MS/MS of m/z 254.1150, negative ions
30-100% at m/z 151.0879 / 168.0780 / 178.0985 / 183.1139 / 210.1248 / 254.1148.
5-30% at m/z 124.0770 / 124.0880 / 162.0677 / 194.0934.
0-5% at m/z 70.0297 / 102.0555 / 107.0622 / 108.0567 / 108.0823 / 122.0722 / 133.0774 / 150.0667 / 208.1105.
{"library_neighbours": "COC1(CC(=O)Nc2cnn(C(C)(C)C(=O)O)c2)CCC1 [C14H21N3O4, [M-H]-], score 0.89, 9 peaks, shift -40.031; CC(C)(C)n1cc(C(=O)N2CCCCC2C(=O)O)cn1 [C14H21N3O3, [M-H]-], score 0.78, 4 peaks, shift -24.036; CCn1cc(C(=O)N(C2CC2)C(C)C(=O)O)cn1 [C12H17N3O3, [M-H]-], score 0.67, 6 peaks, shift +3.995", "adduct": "[M-H]-", "candidate_formulas": "C11H17N3O4 (+1.5 ppm), C9H22NO5P (-5.0 ppm), C9H14FN7O (-8.3 ppm); 15 CHNOPSFCl formulas within 10 ppm", "formula": "C11H17N3O4", "fragments": "210.1248 C10H16N3O2-; 178.0985 C9H12N3O-; 151.0879 C8H11N2O-", "groups": "carboxylic acid; amide; methoxy; pyrazole", "smiles": "COCCC(=O)Nc1cnn(C(C)(C)C(=O)O)c1", "instrument": "Bruker timsTOF Pro 2", "collision_energy": "20 eV", "ccs": "160.0"}
